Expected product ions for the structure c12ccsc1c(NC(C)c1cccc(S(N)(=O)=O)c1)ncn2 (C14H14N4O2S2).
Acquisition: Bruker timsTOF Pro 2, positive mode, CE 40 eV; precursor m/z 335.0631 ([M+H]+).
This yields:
103.0545 | 8%; 104.0616 | 4%; 105.0699 | 4%; 120.0813 | 3%; 135.0014 | 10%; 152.0282 | 100%; 154.0240 | 5%; 184.0430 | 8%
CCS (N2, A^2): 176.9
